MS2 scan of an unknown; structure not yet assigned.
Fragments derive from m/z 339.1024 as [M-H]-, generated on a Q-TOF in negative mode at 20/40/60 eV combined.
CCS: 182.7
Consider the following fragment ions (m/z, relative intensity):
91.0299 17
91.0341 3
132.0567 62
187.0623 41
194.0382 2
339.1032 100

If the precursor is [M-H]-, then M = 339.1024 + 1.0073 = 340.1097 Da.
Neutral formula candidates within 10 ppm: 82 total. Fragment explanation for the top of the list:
C11H16F4N6S +1.0 ppm, 100%
C18H17ClN4O +1.7 ppm, 97%
C16H16N6OS -2.8 ppm, 100%
On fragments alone C18H17ClN4O and C11H16F4N6S are a draw. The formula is C18H17ClN4O (+1.7 ppm, RDBE 12).
Sub-formulas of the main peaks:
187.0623 C9H7N4O-, loss of C9H9Cl
132.0567 C7H6N3-, loss of C11H10ClNO
Fragment-to-structure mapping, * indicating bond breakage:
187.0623 *C(=O)NCCc1nnc2ccccn12
132.0567 *Cc1nnc2ccccn12
Answer: C18H17ClN4O, O=C(NCCc1nnc2ccccn12)C1(c2ccc(Cl)cc2)CC1
